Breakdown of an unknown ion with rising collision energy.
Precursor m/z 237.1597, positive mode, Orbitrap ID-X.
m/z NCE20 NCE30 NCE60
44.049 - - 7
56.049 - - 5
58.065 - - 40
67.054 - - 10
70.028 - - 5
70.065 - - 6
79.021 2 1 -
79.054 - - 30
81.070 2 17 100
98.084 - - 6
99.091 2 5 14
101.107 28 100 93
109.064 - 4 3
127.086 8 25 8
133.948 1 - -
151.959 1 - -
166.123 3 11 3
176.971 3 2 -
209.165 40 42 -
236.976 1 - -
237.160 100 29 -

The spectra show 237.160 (C13H21N2O2+) as the strongest signal at low energy, with 81.070 (C6H9+) taking its place at high energy.
1. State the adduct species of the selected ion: [M+H-H2O]+
2. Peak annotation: 209.165 C12H21N2O+; 166.123 C10H16NO+; 127.086 C6H11N2O+; 101.107 C5H13N2+; 99.091 C5H11N2+; 81.070 C6H9+; 79.054 C6H7+; 58.065 C3H8N+
3. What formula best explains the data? C13H22N2O3
4. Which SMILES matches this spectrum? CN1CCN(C(=O)CC2(C(=O)O)CCCC2)CC1
